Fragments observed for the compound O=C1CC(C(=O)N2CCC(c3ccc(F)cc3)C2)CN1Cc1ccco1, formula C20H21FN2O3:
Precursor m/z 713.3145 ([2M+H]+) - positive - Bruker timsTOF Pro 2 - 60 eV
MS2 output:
#M/Z	Relative intensity	ion
81.034	100	C5H5O+
112.041	4
124.041	5
205.124	6
260.108	67	C15H15FNO2+
Ion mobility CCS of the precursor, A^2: 263.5
